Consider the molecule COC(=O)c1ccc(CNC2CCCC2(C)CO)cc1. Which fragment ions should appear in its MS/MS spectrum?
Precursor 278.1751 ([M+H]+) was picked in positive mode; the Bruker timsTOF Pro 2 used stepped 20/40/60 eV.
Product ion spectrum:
strong (>30%): 121.065 [C8H9O+] 149.060 [C9H9O2+] 278.176 [C16H24NO3+]
medium (5-30%): 77.039 [C6H5+] 90.047 [C7H6+] 91.055 [C7H7+] 95.086 [C7H11+] 166.087 [C9H12NO2+]
CCS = 172.6
